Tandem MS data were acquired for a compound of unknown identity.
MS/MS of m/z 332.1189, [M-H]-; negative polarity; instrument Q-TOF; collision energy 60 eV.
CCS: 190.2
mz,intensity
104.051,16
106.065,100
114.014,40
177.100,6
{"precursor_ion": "C15H18N5O2S-", "formula": "C15H19N5O2S", "rdbe": "9", "smiles": "Cc1ccc(NC(=O)CN(C)C(=O)CSc2nncn2C)cc1", "name": "2-{N-methyl-2-[(4-methyl-4H-1,2,4-triazol-3-yl)sulfanyl]acetamido}-N-(4-methylphenyl)acetamide"}
